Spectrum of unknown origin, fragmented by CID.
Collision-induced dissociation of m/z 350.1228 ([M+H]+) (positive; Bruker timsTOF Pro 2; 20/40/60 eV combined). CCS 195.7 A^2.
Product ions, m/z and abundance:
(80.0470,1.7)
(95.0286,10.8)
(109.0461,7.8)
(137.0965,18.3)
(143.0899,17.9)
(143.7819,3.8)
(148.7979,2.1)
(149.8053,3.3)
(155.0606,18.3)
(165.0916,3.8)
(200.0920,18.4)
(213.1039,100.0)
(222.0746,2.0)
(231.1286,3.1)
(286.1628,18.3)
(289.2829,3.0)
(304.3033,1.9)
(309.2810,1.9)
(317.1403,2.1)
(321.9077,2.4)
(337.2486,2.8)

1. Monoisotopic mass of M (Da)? 349.1148
2. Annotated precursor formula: C18H21FNO3S+
3. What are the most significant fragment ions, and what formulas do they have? 200.0920 C10H15FNS+, 137.0965 C9H13O+, 95.0286 C6H4F+
4. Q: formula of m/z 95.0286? C6H4F+
5. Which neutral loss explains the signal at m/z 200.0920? C8H6O3
6. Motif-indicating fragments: 109.0461 = fluorobenzyl
7. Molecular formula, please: C18H20FNO3S
8. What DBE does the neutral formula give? 9
9. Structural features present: methoxy; sulfonamide; benzene ring; pyrrolidine; aryl fluoride
10. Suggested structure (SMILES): c1cc(F)ccc1CS(=O)(=O)N1CCCC1c1ccc(OC)cc1
11. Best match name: 1-[(4-fluorophenyl)methanesulfonyl]-2-(4-methoxyphenyl)pyrrolidine
